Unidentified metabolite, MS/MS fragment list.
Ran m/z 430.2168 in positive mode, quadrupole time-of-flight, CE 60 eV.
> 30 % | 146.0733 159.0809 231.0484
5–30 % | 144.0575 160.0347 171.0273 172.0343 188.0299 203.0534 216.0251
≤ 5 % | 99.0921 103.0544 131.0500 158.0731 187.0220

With [M+H]+ as the ion type, we get M = 430.2168 - 1.0073 = 429.2095.
Mass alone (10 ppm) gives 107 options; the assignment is C23H31N3O3S, error +2.1 ppm, RDBE 10.
So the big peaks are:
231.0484 C13H11O2S+, loss of C10H21N3O
203.0534 C12H11OS+, loss of C11H21N3O2
172.0343 C11H8S+, loss of C12H24N3O3
171.0273 C11H7S+, loss of C12H25N3O3
160.0347 C10H8S+, loss of C13H24N3O3
Bond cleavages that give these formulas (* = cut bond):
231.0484 *C(=O)c1cc(-c2ccc(OC)cc2)c(C)s1
203.0534 *c1cc(-c2ccc(OC)cc2)c(C)s1
172.0343 *c1ccc(-c2cc(*)sc2C)cc1
171.0273 *c1ccc(-c2cc(*)sc2C)cc1
The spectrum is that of N-(butan-2-yl)-2-{4-[4-(4-methoxyphenyl)-5-methylthiophene-2-carbonyl]piperazin-1-yl}acetamide, C23H31N3O3S, SMILES CCC(C)NC(=O)CN1CCN(C(=O)c2cc(-c3ccc(OC)cc3)c(C)s2)CC1.
